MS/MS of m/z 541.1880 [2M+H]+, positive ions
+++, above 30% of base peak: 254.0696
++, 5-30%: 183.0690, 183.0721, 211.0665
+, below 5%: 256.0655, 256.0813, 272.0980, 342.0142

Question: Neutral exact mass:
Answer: 270.0899
Question: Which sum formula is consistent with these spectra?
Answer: C9H14N6O2S
Question: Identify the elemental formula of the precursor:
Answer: C18H29N12O4S2+
Question: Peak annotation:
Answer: 254.0696 C9H12N5O2S+
Question: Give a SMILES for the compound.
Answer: C=CCn1c(N)nnc1SC(C)C(=O)NC(N)=O
Question: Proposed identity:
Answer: (2-{[5-amino-4-(prop-2-en-1-yl)-4H-1,2,4-triazol-3-yl]sulfanyl}propanoyl)urea
Question: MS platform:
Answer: Bruker timsTOF Pro 2
Question: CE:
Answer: 40 eV
Question: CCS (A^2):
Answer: 214.8
